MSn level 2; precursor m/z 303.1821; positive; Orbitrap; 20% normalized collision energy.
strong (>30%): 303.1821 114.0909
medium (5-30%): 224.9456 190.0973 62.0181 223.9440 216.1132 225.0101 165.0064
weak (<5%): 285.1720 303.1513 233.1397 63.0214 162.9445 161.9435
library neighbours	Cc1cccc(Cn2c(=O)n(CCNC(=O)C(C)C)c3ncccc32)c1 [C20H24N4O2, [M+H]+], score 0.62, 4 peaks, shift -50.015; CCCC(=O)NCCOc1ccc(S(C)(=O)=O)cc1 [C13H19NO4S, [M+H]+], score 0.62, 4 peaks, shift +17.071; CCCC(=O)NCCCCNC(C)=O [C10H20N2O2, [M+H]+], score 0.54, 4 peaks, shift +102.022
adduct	[M+H]+
candidate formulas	C8H24ClFN8O (+0.9 ppm), C16H22N4O2 (+1.8 ppm), C14H27N2O3P (-3.7 ppm); 10 CHNOPSFCl formulas within 5 ppm
formula	C16H22N4O2
rdbe	8
smiles	CCn1c(=O)c(NCCNC(=O)C(C)C)nc2ccccc21
